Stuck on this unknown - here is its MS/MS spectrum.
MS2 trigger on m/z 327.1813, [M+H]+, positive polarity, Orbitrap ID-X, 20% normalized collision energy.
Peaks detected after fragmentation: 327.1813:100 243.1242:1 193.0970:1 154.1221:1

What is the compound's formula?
C18H22N4O2
SMILES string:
C1(N2CCC(NC(=O)c3ccc4nccnc4c3)C2)CCOCC1
Compound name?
N-[1-(Oxan-4-yl)pyrrolidin-3-yl]quinoxaline-6-carboxamide
